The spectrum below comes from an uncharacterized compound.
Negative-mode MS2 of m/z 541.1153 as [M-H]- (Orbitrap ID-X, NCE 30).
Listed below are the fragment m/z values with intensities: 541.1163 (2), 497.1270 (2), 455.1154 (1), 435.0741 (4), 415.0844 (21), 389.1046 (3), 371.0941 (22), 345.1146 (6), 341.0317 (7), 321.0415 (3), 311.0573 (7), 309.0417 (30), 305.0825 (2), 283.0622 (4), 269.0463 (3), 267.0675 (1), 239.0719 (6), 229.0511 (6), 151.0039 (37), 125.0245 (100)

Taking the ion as [M-H]-, the neutral mass is 541.1153 + 1.0073 = 542.1226 Da.
Of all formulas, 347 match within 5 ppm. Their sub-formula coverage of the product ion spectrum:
C29H20F2N4O3S +0.3 ppm, 100%
C22H20FN8O6P -0.3 ppm, 100%
C30H22O10 +2.4 ppm, 100%
Equal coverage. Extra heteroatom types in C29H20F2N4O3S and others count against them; C30H22O10 stands (+2.4 ppm, RDBE 20).
Identify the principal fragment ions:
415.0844 C24H15O7-, loss of C6H6O3
371.0941 C23H15O5-, loss of C7H6O5
345.1146 C22H17O4-, loss of C8H4O6
341.0317 C17H9O8-, loss of C13H12O2
311.0573 C17H11O6-, loss of C13H10O4
309.0417 C17H9O6-, loss of C13H12O4
229.0511 C13H9O4-, loss of C17H12O6
151.0039 C7H3O4-, loss of C23H18O6
125.0245 C6H5O3-, loss of C24H16O7
Natural-product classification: Shikimates and Phenylpropanoids > Flavonoids > Flavanones
Most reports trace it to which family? Thymelaeaceae
Assigned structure O=C1c2c(O)cc(O)cc2OC(c2ccc(O)cc2)C1C1C(=O)c2c(O)cc(O)cc2OC1c1ccc(O)cc1; molecular formula C30H22O10.
